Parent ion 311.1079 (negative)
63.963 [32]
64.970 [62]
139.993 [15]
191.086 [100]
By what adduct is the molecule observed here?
[M-H]-
Exact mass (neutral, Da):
312.1144
Which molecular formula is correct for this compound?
C14H20N2O4S
Neutral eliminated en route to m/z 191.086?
C7H4O2
SMILES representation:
CN1CCC(N(C)S(=O)(=O)c2cccc(C(=O)O)c2)CC1
Instrument:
Bruker timsTOF Pro 2
Energy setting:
40 eV
CCS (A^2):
174.9
